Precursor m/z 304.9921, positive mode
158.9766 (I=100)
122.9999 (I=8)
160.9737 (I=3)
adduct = [M+H]+
formula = C11H10Cl2N2O2S
fragments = 158.9766 C7H5Cl2+, 122.9999 C7H4Cl+
name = 1-[(2,3-dichlorophenyl)methyl]-2-methanesulfonyl-1H-imidazole
smiles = CS(=O)(=O)c1nccn1Cc1cccc(Cl)c1Cl
instrument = Bruker timsTOF Pro 2
collision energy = 40 eV
ccs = 159.8
